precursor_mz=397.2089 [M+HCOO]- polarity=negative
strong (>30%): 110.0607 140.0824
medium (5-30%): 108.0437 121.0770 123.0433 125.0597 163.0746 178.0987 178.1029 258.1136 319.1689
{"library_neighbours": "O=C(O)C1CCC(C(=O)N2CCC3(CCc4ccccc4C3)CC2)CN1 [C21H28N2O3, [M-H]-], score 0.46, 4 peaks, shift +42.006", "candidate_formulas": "C17H36O3S2 (+0.3 ppm), C17H28N4O4 (-1.0 ppm), C15H33N2O5P (-5.7 ppm), C13H32N6OS2 (+7.9 ppm), C20H32O3S (+9.9 ppm); 29 CHNOPSFCl formulas within 10 ppm", "formula": "C17H28N4O4", "fragments": "163.0746 C10H11O2-, 140.0824 C6H10N3O-, 125.0597 C7H9O2-, 110.0607 C6H8NO-, 108.0437 C6H6NO-", "groups": "amide; alcohol; methoxy", "smiles": "COC1(CC(=O)NCC2CC(c3nn(C)c(=O)n3C)CC2O)CCC1", "instrument": "Bruker timsTOF Pro 2", "collision_energy": "60 eV", "ccs": "200.3"}
